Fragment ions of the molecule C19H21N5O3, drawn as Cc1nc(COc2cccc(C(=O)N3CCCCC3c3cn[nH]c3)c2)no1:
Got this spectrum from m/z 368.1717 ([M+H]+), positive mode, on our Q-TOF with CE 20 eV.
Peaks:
135.092 | 30 C8H11N2+
217.062 | 100 C11H9N2O3+
300.135 | 17 C16H18N3O3+
368.173 | 18 C19H22N5O3+
Collision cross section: 188.7
